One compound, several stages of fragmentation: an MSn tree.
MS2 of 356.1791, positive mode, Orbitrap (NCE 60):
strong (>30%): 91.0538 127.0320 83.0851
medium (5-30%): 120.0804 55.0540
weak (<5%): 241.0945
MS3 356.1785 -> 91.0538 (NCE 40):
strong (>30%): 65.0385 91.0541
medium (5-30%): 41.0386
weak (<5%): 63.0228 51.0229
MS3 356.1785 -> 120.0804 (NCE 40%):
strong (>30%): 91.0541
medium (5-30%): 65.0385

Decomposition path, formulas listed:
C20H26N3OS+ -(C13H19N3OS)-> C7H7+
C20H26N3OS+ -(C12H16N2OS)-> C8H10N+
ADDUCT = [M+H]+
FORMULA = C20H25N3OS
SMILES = O=C(Nc1nc2c(s1)CN(Cc1ccccc1)CC2)C1CCCCC1
NAME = N-{5-BENZYL-4H,5H,6H,7H-[1,3]THIAZOLO[5,4-C]PYRIDIN-2-YL}CYCLOHEXANECARBOXAMIDE
